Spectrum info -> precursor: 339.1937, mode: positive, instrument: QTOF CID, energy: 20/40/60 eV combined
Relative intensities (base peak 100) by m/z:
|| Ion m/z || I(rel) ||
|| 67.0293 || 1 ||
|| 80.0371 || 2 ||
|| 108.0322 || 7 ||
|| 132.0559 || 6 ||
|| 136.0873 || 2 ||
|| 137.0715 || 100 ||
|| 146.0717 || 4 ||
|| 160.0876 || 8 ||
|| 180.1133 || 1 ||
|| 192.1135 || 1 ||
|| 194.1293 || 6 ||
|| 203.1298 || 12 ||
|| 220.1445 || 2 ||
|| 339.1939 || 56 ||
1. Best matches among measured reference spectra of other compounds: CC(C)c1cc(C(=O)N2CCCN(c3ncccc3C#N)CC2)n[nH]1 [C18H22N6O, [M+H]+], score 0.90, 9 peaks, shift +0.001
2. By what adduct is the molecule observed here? [M+H]+
3. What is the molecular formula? C18H22N6O
4. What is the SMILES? CCCc1cc(C(=O)N2CCCN(c3ncccc3C#N)CC2)[nH]n1
5. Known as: 2-[4-(3-propyl-1H-pyrazole-5-carbonyl)-1,4-diazepan-1-yl]pyridine-3-carbonitrile
